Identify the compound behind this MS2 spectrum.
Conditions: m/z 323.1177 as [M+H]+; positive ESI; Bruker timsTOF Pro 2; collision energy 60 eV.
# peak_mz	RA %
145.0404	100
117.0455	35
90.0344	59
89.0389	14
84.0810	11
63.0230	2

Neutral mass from [M+H]+: 323.1177 - 1.0073 = 322.1104 Da.
Of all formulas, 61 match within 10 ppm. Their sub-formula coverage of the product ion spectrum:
C22H14N2O -0.6 ppm, 100%
C12H12F2N8O +0.7 ppm, 100%
C14H18N4O3S +1.4 ppm, 100%
C14H16ClFN6 -1.5 ppm, 100%
NOTE: C14H18N4O3S and C22H14N2O tie on coverage -> reporting C14H18N4O3S (+1.4 ppm, RDBE 8)
Here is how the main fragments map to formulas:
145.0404 C8H5N2O+, loss of C6H14N2O2S
117.0455 C7H5N2+, loss of C7H14N2O3S
90.0344 C6H4N+, loss of C8H15N3O3S
84.0810 C5H10N+, loss of C9H9N3O3S; tetrahydropyridinium (piperidine type)
Cleaved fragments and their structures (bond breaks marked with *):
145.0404 *C(=O)c1n[nH]c2ccccc12
117.0455 *c1n[nH]c2ccccc12
84.0810 *C1CCCN(*)C1
These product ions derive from CS(=O)(=O)NC1CCCN(C(=O)c2n[nH]c3ccccc23)C1, molecular formula C14H18N4O3S.
